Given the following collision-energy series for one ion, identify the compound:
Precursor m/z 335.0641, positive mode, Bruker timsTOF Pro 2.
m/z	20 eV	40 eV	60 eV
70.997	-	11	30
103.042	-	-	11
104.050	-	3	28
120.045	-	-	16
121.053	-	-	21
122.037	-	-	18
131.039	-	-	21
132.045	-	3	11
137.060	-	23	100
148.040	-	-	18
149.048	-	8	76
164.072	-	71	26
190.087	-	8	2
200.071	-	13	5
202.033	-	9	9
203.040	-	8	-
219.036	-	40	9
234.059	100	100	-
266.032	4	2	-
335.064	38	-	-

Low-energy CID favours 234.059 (C12H12NO2S+), whereas high-energy CID favours 137.060 (C8H9O2+).
Q: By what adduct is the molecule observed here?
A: [M+H]+
Q: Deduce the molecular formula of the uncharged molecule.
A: C14H14N4O2S2
Q: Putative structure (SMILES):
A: COc1cccc(-c2nc(CSc3nnc[nH]3)cs2)c1OC
